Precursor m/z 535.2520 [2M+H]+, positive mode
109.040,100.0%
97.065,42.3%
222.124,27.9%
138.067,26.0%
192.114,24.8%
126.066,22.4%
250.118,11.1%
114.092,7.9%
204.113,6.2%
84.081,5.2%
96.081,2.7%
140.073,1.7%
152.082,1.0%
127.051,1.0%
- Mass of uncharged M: 267.1219
- Molecular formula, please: C12H17N3O4
- Top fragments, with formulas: 222.124 C11H16N3O2+, 109.040 C5H5N2O+, 97.065 C6H9O+
- In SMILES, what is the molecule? Cc1cc(C(=O)NCC2(C(=O)O)CCOCC2)n[nH]1
- MS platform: Bruker timsTOF Pro 2
- Collision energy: 60 eV
- CCS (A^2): 237.0
